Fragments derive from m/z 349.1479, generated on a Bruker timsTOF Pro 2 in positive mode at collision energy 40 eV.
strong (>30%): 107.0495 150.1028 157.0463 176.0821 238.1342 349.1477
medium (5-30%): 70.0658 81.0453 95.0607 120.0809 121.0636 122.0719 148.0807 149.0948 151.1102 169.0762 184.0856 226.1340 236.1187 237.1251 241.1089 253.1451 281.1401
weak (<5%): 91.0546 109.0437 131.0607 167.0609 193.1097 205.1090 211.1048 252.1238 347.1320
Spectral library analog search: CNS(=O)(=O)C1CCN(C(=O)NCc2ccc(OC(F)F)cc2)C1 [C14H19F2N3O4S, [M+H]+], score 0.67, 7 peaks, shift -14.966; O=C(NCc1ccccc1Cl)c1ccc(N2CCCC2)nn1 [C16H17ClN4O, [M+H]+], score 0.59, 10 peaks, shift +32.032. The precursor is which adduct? [M+H]+. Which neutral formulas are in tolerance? C14H27F3O2S2 (+0.5 ppm), C17H18F2N4O2 (+2.4 ppm), C10H21N8O4P (-4.9 ppm); 70 CHNOPSFCl formulas within 10 ppm. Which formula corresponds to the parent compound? C17H18F2N4O2. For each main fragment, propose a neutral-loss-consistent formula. 281.1401 C16H17N4O+, 176.0821 C9H10N3O+, 157.0463 C8H7F2O+, 150.1028 C8H12N3+, 107.0495 C7H7O+. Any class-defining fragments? 107.0495 = hydroxybenzyl; 70.0658 = pyrrolinium (proline/pyrrolidine immonium). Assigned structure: O=C(NCc1ccc(OC(F)F)cc1)c1ccc(N2CCCC2)nn1. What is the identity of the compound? N-{[4-(difluoromethoxy)phenyl]methyl}-6-(pyrrolidin-1-yl)pyridazine-3-carboxamide.
